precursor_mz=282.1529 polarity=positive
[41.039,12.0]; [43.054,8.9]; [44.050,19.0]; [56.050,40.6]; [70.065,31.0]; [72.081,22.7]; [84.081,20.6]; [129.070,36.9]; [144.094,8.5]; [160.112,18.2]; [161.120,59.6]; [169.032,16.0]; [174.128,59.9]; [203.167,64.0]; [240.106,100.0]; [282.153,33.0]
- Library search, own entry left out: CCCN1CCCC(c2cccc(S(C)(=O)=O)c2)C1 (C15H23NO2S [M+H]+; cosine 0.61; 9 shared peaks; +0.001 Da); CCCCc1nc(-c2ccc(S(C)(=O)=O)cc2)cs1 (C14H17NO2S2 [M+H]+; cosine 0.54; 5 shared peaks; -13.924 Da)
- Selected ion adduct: [M+H]+
- MolecularFormula: C15H23NO2S
- In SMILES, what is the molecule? c1cc(C2CCN(CCC)CC2)cc(S(C)(=O)=O)c1
- What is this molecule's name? Pridopidine
- Instrument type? Orbitrap ID-X
- Which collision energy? NCE 60
